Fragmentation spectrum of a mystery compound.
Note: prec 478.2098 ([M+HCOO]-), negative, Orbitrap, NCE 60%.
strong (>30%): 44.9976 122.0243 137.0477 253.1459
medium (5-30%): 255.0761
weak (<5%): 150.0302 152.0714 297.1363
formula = C24H27N5O3
smiles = c1c(NC(=O)Nc2ccc(OC)cc2OC)cccc1-c1ccc(N2CCCCC2)nn1
name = 3-(2,4-DIMETHOXYPHENYL)-1-{3-[6-(PIPERIDIN-1-YL)PYRIDAZIN-3-YL]PHENYL}UREA
